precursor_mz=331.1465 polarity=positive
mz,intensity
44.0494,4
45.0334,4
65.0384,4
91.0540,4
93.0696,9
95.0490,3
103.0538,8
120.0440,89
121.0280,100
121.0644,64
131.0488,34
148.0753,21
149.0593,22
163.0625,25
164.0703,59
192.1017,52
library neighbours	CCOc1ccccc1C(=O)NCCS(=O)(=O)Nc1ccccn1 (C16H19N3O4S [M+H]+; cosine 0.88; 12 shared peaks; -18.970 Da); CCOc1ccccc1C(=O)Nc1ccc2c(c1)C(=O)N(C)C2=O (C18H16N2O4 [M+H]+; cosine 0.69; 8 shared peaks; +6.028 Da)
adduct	[M+H]+
candidate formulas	C12H25Cl2FN4O (+0.8 ppm), C18H22N2O2S (-3.0 ppm), C12H27ClN2O4S (+3.7 ppm), C18H19FN2O3 (+3.8 ppm), C18H19F5 (-4.4 ppm); 29 CHNOPSFCl formulas within 5 ppm
formula	C18H22N2O2S
fragments	192.1017 C11H14NO2+; 164.0703 C9H10NO2+; 121.0644 C8H9O+; 121.0280 C7H5O2+; 120.0440 C7H6NO+
smiles	CCOc1ccccc1C(=O)NCCN1CCc2sccc2C1
instrument	Orbitrap ID-X
collision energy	60% (normalized)
